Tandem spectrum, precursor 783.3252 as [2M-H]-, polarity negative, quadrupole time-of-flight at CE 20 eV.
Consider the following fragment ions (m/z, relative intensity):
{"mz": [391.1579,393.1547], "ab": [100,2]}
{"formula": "C19H22F2N4O3", "precursor_ion": "C38H43F4N8O6-", "rdbe": "10"}
